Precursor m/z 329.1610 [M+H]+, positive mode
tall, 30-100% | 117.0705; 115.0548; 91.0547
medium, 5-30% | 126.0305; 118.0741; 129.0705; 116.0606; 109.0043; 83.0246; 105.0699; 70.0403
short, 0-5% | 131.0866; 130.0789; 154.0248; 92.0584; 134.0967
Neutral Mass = 328.1535
Candidate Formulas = C17H20N4O3 (+0.6 ppm), C9H25ClN8OS (-7.1 ppm), C12H26FN2O5P (-8.0 ppm); 44 CHNOPSFCl formulas within 10 ppm
Formula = C17H20N4O3
Fragments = 129.0705 C10H9+, 126.0305 C4H4N3O2+, 117.0705 C9H9+, 115.0548 C9H7+, 109.0043 C4HN2O2+, 105.0699 C8H9+, 91.0547 C7H7+, 83.0246 C3H3N2O+
Diagnostic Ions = 91.0547 = benzyl/tropylium
Smiles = CCCC1c2ccccc2CCN1C(=O)c1[nH]c(=O)[nH]c(=O)c1N
Instrument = Bruker timsTOF Pro 2
Collision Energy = 60 eV
Ccs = 175.9
